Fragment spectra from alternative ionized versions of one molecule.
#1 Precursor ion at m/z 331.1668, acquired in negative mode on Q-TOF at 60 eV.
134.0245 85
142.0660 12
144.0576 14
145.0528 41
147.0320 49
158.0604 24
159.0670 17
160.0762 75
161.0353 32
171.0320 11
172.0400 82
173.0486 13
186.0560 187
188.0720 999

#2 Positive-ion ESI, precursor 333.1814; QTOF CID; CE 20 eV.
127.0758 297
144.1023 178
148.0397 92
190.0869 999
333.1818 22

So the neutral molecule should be 332.1741 from 331.1668 as [M-H]-; 332.1741 from 333.1814 as [M+H]+.
1. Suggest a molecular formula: C18H24N2O4
2. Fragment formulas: from the [M+H]+ precursor, 190.0869 C11H12NO2+; 148.0397 C8H6NO2+; 144.1023 C7H14NO2+; 127.0758 C7H11O2+
3. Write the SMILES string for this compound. CC(C)C(NC(=O)CCC1CCCO1)c1ccc2[nH]c(=O)oc2c1
4. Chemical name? N-[2-methyl-1-(2-oxo-2,3-dihydro-1,3-benzoxazol-6-yl)propyl]-3-(oxolan-2-yl)propanamide
